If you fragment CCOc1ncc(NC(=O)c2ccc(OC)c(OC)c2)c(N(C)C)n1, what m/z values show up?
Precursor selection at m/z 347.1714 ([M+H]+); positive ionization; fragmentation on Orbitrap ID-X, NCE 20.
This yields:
165.054 / 14 C9H9O3+
301.129 / 3 C15H17N4O3+
319.140 / 4 C15H19N4O4+
347.171 / 100 C17H23N4O4+
